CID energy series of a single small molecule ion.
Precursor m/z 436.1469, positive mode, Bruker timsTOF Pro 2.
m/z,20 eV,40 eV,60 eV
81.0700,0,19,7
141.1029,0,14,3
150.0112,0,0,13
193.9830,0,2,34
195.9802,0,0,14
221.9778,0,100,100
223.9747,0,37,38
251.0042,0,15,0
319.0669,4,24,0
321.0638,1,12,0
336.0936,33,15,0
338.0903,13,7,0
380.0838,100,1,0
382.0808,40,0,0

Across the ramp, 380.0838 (C17H19ClN3O3S+) is the base peak at the low end and 221.9778 (C10H5ClNOS+) at the high end.
ADDUCT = [M+H]+
FRAGMENTS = 380.0838 C17H19ClN3O3S+; 336.0936 C16H19ClN3OS+; 319.0669 C16H16ClN2OS+; 251.0042 C11H8ClN2OS+; 221.9778 C10H5ClNOS+; 193.9830 C9H5ClNS+; 141.1029 C7H13N2O+; 81.0700 C6H9+
FORMULA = C21H26ClN3O3S
SMILES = CC1CC(CNC(=O)OC(C)(C)C)CN1C(=O)c1csc(-c2ccc(Cl)cc2)n1
